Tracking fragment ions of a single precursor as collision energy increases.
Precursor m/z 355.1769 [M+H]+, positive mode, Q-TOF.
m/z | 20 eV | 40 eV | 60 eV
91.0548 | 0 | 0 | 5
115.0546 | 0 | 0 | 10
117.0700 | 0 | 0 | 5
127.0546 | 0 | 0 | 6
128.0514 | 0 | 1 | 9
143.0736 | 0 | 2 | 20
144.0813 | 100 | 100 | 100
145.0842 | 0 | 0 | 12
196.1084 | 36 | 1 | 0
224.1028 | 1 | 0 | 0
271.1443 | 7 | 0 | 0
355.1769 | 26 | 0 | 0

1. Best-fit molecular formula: C19H22N4O3
2. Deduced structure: c1cccc2c1c(C)cn2CC(=O)N1CC(OC)CC1c1nnc(C)o1
